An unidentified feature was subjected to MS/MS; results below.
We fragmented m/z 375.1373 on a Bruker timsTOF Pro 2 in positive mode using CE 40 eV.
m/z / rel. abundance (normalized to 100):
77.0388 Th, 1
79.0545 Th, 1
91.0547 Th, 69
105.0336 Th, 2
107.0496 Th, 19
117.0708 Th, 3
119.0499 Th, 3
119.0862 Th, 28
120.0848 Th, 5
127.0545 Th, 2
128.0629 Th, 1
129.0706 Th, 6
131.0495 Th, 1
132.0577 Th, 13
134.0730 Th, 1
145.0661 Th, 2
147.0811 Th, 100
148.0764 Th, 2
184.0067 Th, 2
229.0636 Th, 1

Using [M+H]+, the arithmetic 375.1373 - 1.0073 gives 374.1300 Da for M.
Taking C19H22N2O4S from the 114 candidates at 10 ppm (0.0 ppm error, RDBE 10).
Product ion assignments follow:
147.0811 C10H11O+, loss of C9H12N2O3S
132.0577 C9H8O+, loss of C10H15N2O3S
129.0706 C10H9+, loss of C9H14N2O4S
119.0862 C9H11+, loss of C10H12N2O4S
117.0708 C9H9+, loss of C10H14N2O4S
107.0496 C7H7O+, loss of C12H16N2O3S
91.0547 C7H7+, loss of C12H16N2O4S; benzyl/tropylium
So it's CN(C)C(=O)c1ccc(S(=O)(=O)NCC2CCOc3ccccc32)cc1, which fits C19H22N2O4S.
